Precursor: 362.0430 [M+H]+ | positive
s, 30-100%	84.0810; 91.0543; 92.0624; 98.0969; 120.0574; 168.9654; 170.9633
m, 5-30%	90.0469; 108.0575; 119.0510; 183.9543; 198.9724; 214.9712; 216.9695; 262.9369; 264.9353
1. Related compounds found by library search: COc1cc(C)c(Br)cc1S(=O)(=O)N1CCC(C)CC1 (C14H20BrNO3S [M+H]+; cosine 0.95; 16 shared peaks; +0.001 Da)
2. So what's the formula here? C14H20BrNO3S
3. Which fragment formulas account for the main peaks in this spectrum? 262.9369 C8H8BrO3S+; 168.9654 C7H6Br+; 120.0574 C8H8O+; 98.0969 C6H12N+; 92.0624 C7H8+; 91.0543 C7H7+; 90.0469 C7H6+; 84.0810 C5H10N+
4. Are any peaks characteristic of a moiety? 84.0810 = tetrahydropyridinium (piperidine type)
5. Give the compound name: 1-(5-bromo-2-methoxy-4-methylbenzenesulfonyl)-3-methylpiperidine
6. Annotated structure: C1CCN(S(=O)(=O)c2cc(Br)c(C)cc2OC)CC1C
7. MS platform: Bruker timsTOF Pro 2
8. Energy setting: 40 eV
9. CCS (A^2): 193.0
